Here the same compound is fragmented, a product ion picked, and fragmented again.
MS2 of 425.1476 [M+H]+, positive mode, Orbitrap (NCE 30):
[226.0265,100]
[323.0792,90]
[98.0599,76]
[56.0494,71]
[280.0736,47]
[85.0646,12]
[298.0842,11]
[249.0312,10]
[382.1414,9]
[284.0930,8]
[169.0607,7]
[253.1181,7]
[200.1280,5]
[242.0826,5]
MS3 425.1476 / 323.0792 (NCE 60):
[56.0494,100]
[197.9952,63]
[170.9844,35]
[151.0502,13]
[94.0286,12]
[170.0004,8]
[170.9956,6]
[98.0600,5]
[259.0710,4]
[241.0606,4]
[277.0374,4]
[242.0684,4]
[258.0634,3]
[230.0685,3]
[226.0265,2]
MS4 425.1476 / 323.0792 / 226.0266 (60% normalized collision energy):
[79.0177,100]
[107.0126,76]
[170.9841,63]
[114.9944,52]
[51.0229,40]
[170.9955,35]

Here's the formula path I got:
C20H26ClN2O6+, minus C5H10O2 gives C15H16ClN2O4+, minus C5H7NO gives C10H9ClNO3+
{"formula": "C20H25ClN2O6", "smiles": "CCOc1cc(C2NC(=O)N(C)C(C)=C2C(=O)OCC2CCCO2)cc(Cl)c1O"}
